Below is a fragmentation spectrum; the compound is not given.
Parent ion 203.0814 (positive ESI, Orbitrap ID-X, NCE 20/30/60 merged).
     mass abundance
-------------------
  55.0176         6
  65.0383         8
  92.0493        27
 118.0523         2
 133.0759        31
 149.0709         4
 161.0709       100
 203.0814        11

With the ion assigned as [M+H-H2O]+, the free molecule has mass 203.0814 + 17.0033 = 220.0847.
Note: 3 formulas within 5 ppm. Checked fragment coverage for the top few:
C11H12N2O3 -0.5 ppm, 100%
C6H13ClN6O +3.4 ppm, 20%
Flag: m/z 133.0759 has no C6H13ClN6O-derived formula; C11H12N2O3 gives C8H9N2+.
Given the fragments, C11H12N2O3 is the most plausible formula (-0.5 ppm; RDBE 7).
So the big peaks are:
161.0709 C9H9N2O+, loss of C2H2O
149.0709 C8H9N2O+, loss of C3H2O
133.0759 C8H9N2+, loss of C3H2O2
55.0176 C3H3O+, loss of C8H8N2O
Our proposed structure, Cn1c(=O)n(CCC(=O)O)c2ccccc21, matches the formula C11H12N2O3.
